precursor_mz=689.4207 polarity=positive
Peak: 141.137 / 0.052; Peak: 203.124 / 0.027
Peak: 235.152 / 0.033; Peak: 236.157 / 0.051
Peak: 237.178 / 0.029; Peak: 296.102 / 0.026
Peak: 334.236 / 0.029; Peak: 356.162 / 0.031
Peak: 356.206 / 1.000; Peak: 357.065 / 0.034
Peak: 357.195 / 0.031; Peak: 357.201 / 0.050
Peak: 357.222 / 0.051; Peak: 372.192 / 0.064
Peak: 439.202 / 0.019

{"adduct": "[2M+Na]+", "formula": "C17H27N5O2", "fragments": "356.206 C17H27N5NaO2+, 141.137 C8H17N2+", "smiles": "COC1CC(C(=O)N2CCCC2)N(Cc2nnc3n2CCCC3)C1", "instrument": "Bruker timsTOF Pro 2", "collision_energy": "60 eV", "ccs": "251.8"}
